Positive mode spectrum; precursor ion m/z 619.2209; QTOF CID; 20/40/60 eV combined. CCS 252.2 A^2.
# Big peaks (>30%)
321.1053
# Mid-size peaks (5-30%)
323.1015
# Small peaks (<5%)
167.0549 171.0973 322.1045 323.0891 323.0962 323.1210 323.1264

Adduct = [2M+Na]+
Neutral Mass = 298.1151
Formula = C14H19FN2O2S
